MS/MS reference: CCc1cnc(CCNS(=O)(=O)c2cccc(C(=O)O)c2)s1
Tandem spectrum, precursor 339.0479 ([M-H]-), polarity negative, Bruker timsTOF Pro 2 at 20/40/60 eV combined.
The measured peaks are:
339.0476, 38%; 295.0577, 22%; 212.0022, 13%; 200.0023, 70%; 156.0122, 38%; 126.0379, 100%; 124.0223, 17%; 79.9803, 6%
